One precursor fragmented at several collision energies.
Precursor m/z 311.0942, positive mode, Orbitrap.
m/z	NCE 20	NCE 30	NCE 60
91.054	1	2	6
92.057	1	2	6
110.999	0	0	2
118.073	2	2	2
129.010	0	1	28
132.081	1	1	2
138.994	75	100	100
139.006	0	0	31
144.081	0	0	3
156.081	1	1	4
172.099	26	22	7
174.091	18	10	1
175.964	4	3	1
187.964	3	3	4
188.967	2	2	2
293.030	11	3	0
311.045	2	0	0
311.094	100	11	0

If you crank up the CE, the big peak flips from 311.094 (C18H16ClN2O+) to 138.994 (C7H4ClO+).
1. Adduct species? [M+H-H2O]+
2. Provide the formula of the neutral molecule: C18H17ClN2O2
3. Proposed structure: Clc1cccc(C(=O)NCC(O)c2cn(C)c3ccccc23)c1
